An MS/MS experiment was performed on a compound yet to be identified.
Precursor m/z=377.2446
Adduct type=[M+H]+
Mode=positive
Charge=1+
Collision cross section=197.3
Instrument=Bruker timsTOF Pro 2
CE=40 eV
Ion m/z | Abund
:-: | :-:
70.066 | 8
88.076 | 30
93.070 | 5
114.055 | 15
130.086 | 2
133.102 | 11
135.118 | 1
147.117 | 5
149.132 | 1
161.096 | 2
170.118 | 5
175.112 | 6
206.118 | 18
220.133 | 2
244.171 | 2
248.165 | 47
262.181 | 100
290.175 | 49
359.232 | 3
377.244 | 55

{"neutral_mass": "376.2362", "fragments": "290.175 C17H24NO3+; 262.181 C16H24NO2+; 248.165 C15H22NO2+; 206.118 C12H16NO2+; 133.102 C10H13+; 114.055 C5H8NO2+; 88.076 C4H10NO+; 70.066 C4H8N+", "formula": "C21H32N2O4", "rdbe": "7", "smiles": "CC1(O)CN(C(=O)CC23CC4CC(C2)CC(C(=O)N2CC(C)(O)C2)(C4)C3)C1", "name": "1-(3-hydroxy-3-methylazetidin-1-yl)-2-[3-(3-hydroxy-3-methylazetidine-1-carbonyl)adamantan-1-yl]ethan-1-one"}
